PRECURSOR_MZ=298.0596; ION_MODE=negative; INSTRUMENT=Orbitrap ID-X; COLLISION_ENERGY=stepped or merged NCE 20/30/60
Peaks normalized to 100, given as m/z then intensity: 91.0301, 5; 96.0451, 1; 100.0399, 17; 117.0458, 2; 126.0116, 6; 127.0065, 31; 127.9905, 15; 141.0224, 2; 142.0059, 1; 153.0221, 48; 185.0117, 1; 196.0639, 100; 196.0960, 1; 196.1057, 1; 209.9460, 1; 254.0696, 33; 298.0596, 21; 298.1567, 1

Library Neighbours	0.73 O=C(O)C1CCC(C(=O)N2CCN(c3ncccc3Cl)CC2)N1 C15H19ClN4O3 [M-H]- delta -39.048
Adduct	[M-H]-
Candidate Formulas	C12H14ClN3O4 (-1.4 ppm), C11H14FN5S2 (-2.0 ppm), C13H9N5O4 (+4.8 ppm); 21 CHNOPSFCl formulas within 5 ppm
Formula	C12H14ClN3O4
Groups	carboxylic acid; amide; alcohol; pyridine; piperazine; aryl chloride
Smiles	O=C(O)c1cnc(N2CCN(C(=O)CO)CC2)c(Cl)c1
